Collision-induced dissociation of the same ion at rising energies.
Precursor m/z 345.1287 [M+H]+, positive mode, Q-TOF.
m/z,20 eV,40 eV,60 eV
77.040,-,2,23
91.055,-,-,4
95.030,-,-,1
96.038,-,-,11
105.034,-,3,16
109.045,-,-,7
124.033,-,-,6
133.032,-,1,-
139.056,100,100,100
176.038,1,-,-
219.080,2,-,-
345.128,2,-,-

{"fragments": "139.056 C8H8FO+; 96.038 C6H5F+", "formula": "C15H21FN2O4S", "smiles": "COc1ccc(CN(C)C(=O)NCC2CCS(=O)(=O)C2)cc1F", "name": "3-[(1,1-dioxo-1lambda6-thiolan-3-yl)methyl]-1-[(3-fluoro-4-methoxyphenyl)methyl]-1-methylurea"}
